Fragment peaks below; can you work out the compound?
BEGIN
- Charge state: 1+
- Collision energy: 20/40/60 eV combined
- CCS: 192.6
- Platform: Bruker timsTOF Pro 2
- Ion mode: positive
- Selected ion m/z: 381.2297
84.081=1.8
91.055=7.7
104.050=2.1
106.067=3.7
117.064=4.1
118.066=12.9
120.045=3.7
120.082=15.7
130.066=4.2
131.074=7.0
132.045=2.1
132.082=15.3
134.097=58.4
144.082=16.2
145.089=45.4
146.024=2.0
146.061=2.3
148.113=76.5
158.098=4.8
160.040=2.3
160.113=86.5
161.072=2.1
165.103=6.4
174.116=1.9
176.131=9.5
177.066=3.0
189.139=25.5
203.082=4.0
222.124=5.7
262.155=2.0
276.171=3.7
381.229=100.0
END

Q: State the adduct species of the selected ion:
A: [M+H]+
Q: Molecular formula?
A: C22H28N4O2
Q: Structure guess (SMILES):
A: CC1CN(C)c2ccccc2CN1CC(=O)Nc1cccc(C(=O)N(C)C)c1
Q: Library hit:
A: 3-[2-(1,3-dimethyl-2,3,4,5-tetrahydro-1H-1,4-benzodiazepin-4-yl)acetamido]-N,N-dimethylbenzamide
